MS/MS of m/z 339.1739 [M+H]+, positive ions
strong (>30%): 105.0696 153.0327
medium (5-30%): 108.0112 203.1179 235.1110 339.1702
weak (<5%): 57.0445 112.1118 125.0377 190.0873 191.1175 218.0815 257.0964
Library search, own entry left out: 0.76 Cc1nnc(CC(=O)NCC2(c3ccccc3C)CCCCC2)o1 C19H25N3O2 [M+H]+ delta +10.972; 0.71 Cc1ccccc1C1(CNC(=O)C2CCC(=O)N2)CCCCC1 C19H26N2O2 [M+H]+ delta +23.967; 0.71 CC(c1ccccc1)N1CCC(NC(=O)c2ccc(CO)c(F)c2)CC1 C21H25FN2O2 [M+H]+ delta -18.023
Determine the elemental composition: C17H26N2O3S
Q: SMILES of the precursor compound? CC(NC(=O)CN(C1CCCCC1)S(C)(=O)=O)c1ccccc1
Which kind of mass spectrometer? Orbitrap ID-X
Collision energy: NCE 20%
